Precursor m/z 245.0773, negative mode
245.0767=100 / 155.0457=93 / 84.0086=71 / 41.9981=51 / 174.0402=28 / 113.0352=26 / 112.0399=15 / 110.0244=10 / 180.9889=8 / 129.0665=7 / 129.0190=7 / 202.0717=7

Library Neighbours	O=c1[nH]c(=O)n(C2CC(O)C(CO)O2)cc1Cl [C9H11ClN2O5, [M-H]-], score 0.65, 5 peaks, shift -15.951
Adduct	[M-H]-
Candidate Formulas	C12H19ClOS (+0.3 ppm), C7H16F2N2O3S (-1.6 ppm), C8H9F3N6 (+2.0 ppm), C9H14N2O6 (-2.5 ppm), C15H12F2O (-4.2 ppm); 11 CHNOPSFCl formulas within 5 ppm
Formula	C9H14N2O6
Class	Organic oxygen compounds > Organooxygen compounds > Carbohydrates and carbohydrate conjugates
Name	5,6-Dihydrouridine
Smiles	O=C1CCN(C2OC(CO)C(O)C2O)C(=O)N1
Instrument	Orbitrap ID-X
Collision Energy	15% (normalized)
